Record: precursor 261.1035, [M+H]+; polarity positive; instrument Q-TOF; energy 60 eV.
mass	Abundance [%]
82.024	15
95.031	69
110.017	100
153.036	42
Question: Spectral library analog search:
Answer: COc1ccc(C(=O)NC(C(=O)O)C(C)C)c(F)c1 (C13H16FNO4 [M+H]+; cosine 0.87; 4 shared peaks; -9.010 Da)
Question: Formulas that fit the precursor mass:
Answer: C14H13FN2O2 (+0.5 ppm), C16H17ClO (-2.2 ppm), C13H18ClFO2 (-6.6 ppm), C7H18F2N4S2 (+8.2 ppm), C8H18ClFN2O4 (+8.9 ppm); 24 CHNOPSFCl formulas within 10 ppm
Question: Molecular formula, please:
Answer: C14H13FN2O2
Question: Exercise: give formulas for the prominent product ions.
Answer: 153.036 C8H6FO2+, 110.017 C6H3FO+, 95.031 C6H4F+
Question: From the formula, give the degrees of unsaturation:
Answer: 9
Question: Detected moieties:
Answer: amide, methoxy, benzene ring, pyridine, aryl fluoride
Question: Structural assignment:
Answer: COc1ccc(C(=O)NCc2ccccn2)c(F)c1
